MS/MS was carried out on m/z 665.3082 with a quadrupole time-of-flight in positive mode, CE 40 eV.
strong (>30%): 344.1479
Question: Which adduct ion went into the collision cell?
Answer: [2M+Na]+
Question: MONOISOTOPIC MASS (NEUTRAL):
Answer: 321.1590
Question: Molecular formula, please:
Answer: C18H19N5O
Question: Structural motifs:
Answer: amide, primary amine, pyridine, pyrrolidine, imidazole
Question: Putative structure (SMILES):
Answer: c1cccnc1C1CCCN1C(=O)c1cn2cc(CN)ccc2n1
